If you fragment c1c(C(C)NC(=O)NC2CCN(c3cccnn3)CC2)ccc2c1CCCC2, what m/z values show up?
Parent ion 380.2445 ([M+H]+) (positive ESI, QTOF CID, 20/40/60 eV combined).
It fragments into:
large: 117.070, 159.117, 205.109, 222.135 | medium: 108.056, 131.086, 162.103, 380.245
CCS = 193.2
